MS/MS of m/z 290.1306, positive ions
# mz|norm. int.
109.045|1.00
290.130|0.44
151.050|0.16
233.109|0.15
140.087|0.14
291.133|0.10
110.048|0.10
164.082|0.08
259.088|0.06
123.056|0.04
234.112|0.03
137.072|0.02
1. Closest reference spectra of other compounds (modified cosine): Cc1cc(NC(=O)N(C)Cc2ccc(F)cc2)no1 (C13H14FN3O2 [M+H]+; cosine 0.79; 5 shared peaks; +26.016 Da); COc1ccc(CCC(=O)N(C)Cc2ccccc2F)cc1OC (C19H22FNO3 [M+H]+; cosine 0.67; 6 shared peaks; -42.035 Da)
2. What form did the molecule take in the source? [M+H]+
3. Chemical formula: C15H16FN3O2
4. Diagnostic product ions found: 109.045 = fluorobenzyl
5. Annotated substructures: amide, benzene ring, aryl fluoride
6. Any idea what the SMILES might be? Cc1nc(C(=O)N(C)Cc2ccccc2F)c(=O)[nH]c1C
7. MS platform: Bruker timsTOF Pro 2
8. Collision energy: 20 eV
9. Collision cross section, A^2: 163.1
